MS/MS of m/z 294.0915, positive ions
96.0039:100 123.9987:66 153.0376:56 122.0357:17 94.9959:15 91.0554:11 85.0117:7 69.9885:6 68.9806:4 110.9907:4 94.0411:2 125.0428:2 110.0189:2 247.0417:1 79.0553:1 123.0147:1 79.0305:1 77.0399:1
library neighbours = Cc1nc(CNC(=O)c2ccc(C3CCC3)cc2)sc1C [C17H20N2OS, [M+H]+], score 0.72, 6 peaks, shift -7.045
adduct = [M+H]+
formula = C13H15N3O3S
precursor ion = C13H16N3O3S+
smiles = CCCc1ccc(C(=O)Nc2ccn(CC(=O)O)n2)s1
instrument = Bruker timsTOF Pro 2
collision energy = 60 eV
ccs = 171.9
